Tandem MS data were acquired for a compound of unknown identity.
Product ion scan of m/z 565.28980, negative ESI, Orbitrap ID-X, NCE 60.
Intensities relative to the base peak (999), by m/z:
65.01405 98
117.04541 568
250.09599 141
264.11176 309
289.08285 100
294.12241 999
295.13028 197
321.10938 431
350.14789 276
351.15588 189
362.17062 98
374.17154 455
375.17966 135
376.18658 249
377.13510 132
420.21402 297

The [M-H]- assignment implies a neutral mass of 565.28980 + 1.0073 = 566.2971 Da.
165 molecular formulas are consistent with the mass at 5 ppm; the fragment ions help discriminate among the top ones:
C28H44ClFN6OS +0.2 ppm, 97%
C29H42N8S2 -0.5 ppm, 100%
C28H38N8O5 +1.0 ppm, 100%
C25H39FN8O6 -1.0 ppm, 100%
No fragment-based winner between C28H38N8O5 and C29H42N8S2; C28H38N8O5 is assigned (+1.0 ppm, RDBE 14).
Going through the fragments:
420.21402 C22H26N7O2-, loss of C6H11NO3
377.13510 C19H17N6O3-, loss of C9H20N2O2
351.15588 C18H19N6O2-, loss of C10H18N2O3
321.10938 C16H13N6O2-, loss of C12H24N2O3
117.04541 C7H5N2-, loss of C21H32N6O5
Final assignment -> HDACs/mTOR Inhibitor 1, C28H38N8O5, CC1CN(C(=O)Nc2ccc(-c3nc(N4CCOCC4)c4cnn(CCCCCCC(=O)NO)c4n3)cc2)CCO1
